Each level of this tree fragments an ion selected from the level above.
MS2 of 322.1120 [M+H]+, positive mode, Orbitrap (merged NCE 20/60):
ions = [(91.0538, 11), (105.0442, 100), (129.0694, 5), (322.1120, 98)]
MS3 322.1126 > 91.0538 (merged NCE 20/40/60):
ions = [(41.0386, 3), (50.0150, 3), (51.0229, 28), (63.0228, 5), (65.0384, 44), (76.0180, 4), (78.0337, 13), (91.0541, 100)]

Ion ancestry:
C17H16N5S+ -(C10H9N5S)-> C7H7+
Assigned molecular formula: C17H15N5S
Proposed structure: c1ccc(CCCc2nn3c(-c4cccnc4)nnc3s2)cc1
